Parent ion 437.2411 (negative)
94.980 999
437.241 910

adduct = [M-H]-
neutral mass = 438.2492
formula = C22H30N8O2
precursor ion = C22H29N8O2-
instrument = Orbitrap ID-X
collision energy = NCE 20%
